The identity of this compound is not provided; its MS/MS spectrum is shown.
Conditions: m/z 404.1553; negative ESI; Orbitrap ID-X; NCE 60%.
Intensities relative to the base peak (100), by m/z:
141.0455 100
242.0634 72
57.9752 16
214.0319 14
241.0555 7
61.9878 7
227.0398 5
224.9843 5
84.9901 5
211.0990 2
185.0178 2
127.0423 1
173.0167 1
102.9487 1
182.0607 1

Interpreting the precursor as [M-H]- gives M = 404.1553 + 1.0073, i.e. 405.1626 Da.
Formula: C22H23N5OS, +0.6 ppm, RDBE 14 (one of 59 candidates at 5 ppm).
Key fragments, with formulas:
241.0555 C12H9N4S-, loss of C10H13NO
227.0398 C11H7N4S-, loss of C11H15NO
214.0319 C10H6N4S-, loss of C12H16NO
57.9752 CNS-, loss of C21H22N4O
Give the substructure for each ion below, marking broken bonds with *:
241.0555 *Sc1nnc(-c2c[nH]c3ccccc23)n1CC
214.0319 *Sc1nnc(-c2c[nH]c3ccccc23)n1*
Note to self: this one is CCn1c(SCC(=O)NCCc2ccccc2)nnc1-c1c[nH]c2ccccc12, C22H23N5OS.
